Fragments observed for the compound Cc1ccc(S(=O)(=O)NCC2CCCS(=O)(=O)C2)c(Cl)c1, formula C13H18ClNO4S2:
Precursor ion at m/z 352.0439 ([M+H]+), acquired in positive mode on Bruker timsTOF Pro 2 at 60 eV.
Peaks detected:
m=77.039 i=9 = C6H5+; m=79.055 i=12 = C6H7+; m=81.070 i=21 = C6H9+; m=89.039 i=51 = C7H5+
m=99.000 i=32; m=113.016 i=6 = C6H6Cl+; m=125.016 i=100 = C7H6Cl+; m=147.048 i=4 = C6H11O2S+
